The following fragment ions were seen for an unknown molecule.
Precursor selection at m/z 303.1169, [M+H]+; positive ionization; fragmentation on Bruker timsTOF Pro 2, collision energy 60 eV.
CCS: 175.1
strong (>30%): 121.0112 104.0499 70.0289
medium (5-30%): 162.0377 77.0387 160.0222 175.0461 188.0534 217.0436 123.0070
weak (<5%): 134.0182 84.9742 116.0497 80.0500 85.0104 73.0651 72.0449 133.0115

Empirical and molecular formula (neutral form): C16H18N2O2S
Give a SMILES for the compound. CCC1CN(C(=O)c2cnc(-c3ccccc3)s2)CCO1
Which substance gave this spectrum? 2-ethyl-4-(2-phenyl-1,3-thiazole-5-carbonyl)morpholine
